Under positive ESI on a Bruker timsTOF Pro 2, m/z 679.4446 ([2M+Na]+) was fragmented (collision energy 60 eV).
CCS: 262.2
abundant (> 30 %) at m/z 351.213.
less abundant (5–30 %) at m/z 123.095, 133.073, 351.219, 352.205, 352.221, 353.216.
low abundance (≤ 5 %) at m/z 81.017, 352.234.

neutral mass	328.2263
formula	C19H28N4O
precursor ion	C38H56N8NaO2+
fragments	133.073 C6H10N2Na+
smiles	c1cccc(CC(C)C)c1CNC(=O)NCc1c(C)nn(C)c1C
